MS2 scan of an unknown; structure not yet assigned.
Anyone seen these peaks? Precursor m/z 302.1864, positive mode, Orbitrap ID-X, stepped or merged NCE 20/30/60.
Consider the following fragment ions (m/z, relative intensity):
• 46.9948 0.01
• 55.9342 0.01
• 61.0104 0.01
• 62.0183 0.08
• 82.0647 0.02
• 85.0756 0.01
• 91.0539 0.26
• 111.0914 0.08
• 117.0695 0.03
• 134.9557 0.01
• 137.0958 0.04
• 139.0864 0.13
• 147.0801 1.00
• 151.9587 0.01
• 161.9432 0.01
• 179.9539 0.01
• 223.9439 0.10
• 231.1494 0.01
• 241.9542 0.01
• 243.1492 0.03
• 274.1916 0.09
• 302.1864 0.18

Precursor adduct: [M+H]+
What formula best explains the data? C17H23N3O2
Does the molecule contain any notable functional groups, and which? amide; lactam; tertiary amine; benzene ring; piperazine
Structure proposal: CCCc1ccc(C(=O)N2CC(N3CCNC(=O)C3)C2)cc1
